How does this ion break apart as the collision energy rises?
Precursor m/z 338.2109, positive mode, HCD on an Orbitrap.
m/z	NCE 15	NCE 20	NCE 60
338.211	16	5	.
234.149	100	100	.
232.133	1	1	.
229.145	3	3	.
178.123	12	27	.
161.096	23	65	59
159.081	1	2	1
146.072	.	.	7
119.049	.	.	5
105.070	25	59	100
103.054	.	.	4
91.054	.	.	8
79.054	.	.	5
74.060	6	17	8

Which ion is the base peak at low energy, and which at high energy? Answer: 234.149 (C14H20NO2+) and 105.070 (C8H9+), respectively.
ADDUCT: [M+H]+
FRAGMENTS: 234.149 C14H20NO2+; 178.123 C11H16NO+; 161.096 C11H13O+; 105.070 C8H9+; 74.060 C3H8NO+
FORMULA: C22H27NO2
SMILES: C(=O)(CC)N(C1CCc2c(cccc2OC)C1)C(C)c1ccccc1
